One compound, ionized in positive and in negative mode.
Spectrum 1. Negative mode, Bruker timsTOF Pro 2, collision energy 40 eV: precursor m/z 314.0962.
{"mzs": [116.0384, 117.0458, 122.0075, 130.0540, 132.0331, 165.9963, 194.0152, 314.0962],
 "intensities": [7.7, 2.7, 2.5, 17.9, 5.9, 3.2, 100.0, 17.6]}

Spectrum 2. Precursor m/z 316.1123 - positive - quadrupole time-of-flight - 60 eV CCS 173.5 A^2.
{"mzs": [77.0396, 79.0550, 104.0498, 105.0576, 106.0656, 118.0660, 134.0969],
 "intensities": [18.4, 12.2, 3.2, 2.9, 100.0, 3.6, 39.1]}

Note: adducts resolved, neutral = 315.1035 from 314.0962 as [M-H]-; 315.1050 from 316.1123 as [M+H]+.
Formula: C16H17N3O2S
Fragments: from the [M-H]- precursor, 194.0152 C8H6N2O2S-; 165.9963 C7H4NO2S-; 130.0540 C8H6N2-; 116.0384 C7H4N2-
Smiles: CCN(CC1=Nc2ccccc2S(=O)(=O)N1)c1ccccc1
